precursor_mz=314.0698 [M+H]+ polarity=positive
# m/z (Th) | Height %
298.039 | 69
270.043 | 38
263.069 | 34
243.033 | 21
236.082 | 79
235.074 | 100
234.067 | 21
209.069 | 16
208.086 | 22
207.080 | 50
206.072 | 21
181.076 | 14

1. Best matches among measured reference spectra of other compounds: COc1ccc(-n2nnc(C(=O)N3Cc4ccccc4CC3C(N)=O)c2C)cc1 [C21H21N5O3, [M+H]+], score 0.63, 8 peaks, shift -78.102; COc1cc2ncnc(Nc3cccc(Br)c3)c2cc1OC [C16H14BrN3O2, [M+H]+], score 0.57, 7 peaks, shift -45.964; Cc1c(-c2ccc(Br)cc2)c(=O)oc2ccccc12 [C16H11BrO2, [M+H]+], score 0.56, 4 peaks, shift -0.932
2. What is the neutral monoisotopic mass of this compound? 313.0618
3. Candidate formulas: C11H15ClF3N3S (-0.7 ppm), C7H14F3NO9 (+1.5 ppm), C16H12ClN3O2 (+2.3 ppm); 63 CHNOPSFCl formulas within 10 ppm
4. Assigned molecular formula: C16H12ClN3O2
5. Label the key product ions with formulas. 298.039 C15H9ClN3O2+; 270.043 C14H9ClN3O+; 236.082 C14H10N3O+
6. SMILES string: COc1ccc(C=Cc2nc3cnccc3c(=O)[nH]2)cc1Cl
7. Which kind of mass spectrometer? Bruker timsTOF Pro 2
8. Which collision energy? 60 eV
9. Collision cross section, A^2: 181.3
